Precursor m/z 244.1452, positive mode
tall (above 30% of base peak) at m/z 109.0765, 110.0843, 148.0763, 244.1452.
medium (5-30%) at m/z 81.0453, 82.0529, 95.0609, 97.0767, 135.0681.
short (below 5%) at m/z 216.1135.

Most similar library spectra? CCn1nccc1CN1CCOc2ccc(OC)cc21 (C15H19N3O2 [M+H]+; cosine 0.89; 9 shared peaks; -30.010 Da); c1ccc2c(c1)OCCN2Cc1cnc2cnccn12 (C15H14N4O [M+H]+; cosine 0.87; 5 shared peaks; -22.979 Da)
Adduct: [M+H]+
Candidate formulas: C14H17N3O (+3.1 ppm), C12H22NO2P (-3.7 ppm), C8H19F2N3O3 (-6.3 ppm), C9H17F4N3 (+8.5 ppm); 8 CHNOPSFCl formulas within 10 ppm
Based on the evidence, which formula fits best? C14H17N3O
What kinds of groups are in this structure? aniline nitrogen, benzene ring, pyrazole
Known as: 4-[(1-ethyl-1H-pyrazol-5-yl)methyl]-3,4-dihydro-2H-1,4-benzoxazine
Any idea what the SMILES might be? CCn1nccc1CN1CCOc2ccccc21
Which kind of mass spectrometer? Bruker timsTOF Pro 2
CE: 20 eV
CCS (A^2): 156.1
